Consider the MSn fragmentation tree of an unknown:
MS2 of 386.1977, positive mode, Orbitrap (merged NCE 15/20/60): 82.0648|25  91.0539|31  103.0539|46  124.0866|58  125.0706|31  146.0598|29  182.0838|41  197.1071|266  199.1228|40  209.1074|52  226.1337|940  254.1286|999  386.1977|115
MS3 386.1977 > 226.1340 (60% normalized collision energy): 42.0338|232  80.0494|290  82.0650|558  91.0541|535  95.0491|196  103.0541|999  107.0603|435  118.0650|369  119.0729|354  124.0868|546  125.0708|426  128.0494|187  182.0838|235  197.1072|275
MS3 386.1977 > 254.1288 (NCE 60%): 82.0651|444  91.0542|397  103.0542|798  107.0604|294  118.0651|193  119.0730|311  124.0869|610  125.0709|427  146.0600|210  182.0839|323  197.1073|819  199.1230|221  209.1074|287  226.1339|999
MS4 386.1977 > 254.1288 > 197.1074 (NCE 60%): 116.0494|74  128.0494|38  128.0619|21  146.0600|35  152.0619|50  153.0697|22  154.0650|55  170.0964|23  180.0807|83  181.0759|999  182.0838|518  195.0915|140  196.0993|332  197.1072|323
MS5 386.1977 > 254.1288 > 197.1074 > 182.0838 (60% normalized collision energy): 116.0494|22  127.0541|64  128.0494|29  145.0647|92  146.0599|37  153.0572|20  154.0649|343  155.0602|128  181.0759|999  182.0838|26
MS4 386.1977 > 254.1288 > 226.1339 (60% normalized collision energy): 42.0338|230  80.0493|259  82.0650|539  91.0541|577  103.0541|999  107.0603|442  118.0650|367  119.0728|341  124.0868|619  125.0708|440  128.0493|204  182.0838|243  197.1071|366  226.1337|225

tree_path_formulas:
C23H24N5O+ -(C9H8N2O)-> C14H16N3+
C23H24N5O+ -(C8H8N2)-> C15H16N3O+ -(C2H3NO)-> C13H13N2+ -(CH3)-> C12H10N2+
C23H24N5O+ -(C8H8N2)-> C15H16N3O+ -(CO)-> C14H16N3+
- Ionization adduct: [M+H]+
- Elemental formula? C23H23N5O
- Structure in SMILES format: Cc1cc(C)nc(NC(Cc2ccccc2)C(=O)Nc2cccc3[nH]ccc23)n1
